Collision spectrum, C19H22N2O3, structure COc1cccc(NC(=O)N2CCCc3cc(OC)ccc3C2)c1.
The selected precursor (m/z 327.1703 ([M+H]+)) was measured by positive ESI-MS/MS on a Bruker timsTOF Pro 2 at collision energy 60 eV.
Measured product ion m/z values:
| Peak m/z | Abund | annotation |
| ---: | ---: | ---: |
| 77.0398 | 22 | C6H5+ |
| 79.0553 | 16 | C6H7+ |
| 91.0554 | 30 | C7H7+ |
| 92.0265 | 5 | C6H4O+ |
| 93.0598 | 10 | C6H7N+ |
| 103.0551 | 12 | C8H7+ |
| 105.0706 | 27 | C8H9+ |
| 106.0662 | 3 | C7H8N+ |
| 107.0501 | 3 | C7H7O+ |
| 120.0579 | 4 | C8H8O+ |
| 121.0656 | 20 | C8H9O+ |
| 135.0321 | 2 | C7H5NO2+ |
| 135.0814 | 100 | C9H11O+ |
| 146.0732 | 5 | C10H10O+ |
| 162.0554 | 3 | C9H8NO2+ |
CCS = 178.8
